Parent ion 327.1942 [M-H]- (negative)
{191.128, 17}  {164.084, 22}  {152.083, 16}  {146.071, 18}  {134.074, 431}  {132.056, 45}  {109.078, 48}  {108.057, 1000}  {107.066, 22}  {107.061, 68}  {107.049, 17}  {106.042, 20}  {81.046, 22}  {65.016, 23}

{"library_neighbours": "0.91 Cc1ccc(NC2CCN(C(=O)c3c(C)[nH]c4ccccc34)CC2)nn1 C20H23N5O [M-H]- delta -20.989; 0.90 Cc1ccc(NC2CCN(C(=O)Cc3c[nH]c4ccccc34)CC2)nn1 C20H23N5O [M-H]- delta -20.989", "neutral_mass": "328.2012", "formula": "C17H24N6O", "smiles": "O=C(c1cc(CCC)n[nH]1)N1CCC(Nc2ccc(C)nn2)CC1", "instrument": "Bruker timsTOF Pro 2", "collision_energy": "60 eV", "ccs": "186.4"}
